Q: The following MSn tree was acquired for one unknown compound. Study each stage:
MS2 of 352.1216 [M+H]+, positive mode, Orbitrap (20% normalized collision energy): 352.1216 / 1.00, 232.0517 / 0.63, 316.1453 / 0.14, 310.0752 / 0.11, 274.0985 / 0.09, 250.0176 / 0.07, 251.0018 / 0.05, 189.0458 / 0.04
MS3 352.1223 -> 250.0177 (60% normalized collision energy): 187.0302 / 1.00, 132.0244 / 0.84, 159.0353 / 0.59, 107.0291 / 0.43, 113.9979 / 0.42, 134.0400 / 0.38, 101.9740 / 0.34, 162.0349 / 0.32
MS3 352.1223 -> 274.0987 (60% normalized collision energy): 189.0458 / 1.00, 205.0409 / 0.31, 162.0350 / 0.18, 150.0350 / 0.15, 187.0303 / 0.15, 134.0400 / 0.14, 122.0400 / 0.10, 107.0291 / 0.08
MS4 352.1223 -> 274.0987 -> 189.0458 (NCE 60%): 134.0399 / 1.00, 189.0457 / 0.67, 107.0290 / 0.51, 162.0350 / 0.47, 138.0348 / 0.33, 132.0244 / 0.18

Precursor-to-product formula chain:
C17H20ClFN3O2+ -(C6H14O)-> C11H6ClFN3O+
C17H20ClFN3O2+ -(C3H7Cl)-> C14H13FN3O2+ -(C4H7NO)-> C10H6FN2O+
Which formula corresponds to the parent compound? C17H19ClFN3O2
Putative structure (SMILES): n1cnc(Cl)c(Oc2ccc(F)cc2C(=O)N(C(C)C)C(C)C)c1
